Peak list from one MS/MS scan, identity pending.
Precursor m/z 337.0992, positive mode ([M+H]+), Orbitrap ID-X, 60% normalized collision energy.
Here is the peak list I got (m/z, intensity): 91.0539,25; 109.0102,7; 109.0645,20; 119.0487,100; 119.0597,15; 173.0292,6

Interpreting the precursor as [M+H]+ gives M = 337.0992 - 1.0073, i.e. 336.0919 Da.
48 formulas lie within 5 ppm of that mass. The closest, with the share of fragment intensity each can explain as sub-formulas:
C14H16F4N2OS -0.1 ppm, 100%
C12H13FN8OS +0.6 ppm, 100%
C11H20N4O4S2 -2.0 ppm, 100%
C9H14F2N8O2S -2.8 ppm, 100%
C19H16N2O2S -3.9 ppm, 100%
C19H16N2O2S or C11H20N4O4S2? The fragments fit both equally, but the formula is C19H16N2O2S (-3.9 ppm, RDBE 13).
Going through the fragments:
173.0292 C10H7NS+, loss of C9H10NO2
119.0597 C7H7N2+, loss of C12H10O2S
119.0487 C8H7O+, loss of C11H10N2OS
109.0102 C6H5S+, loss of C13H12N2O2
91.0539 C7H7+, loss of C12H10N2O2S
Suggested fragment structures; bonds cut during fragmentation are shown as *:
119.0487 *C(=O)c1cccc(C)c1
109.0102 *CC(*)c1cccs1
91.0539 *c1cccc(C)c1
These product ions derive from c1ccc(C2=NN(C(=O)c3cccc(C)c3)C(c3cccs3)C2)o1, molecular formula C19H16N2O2S.
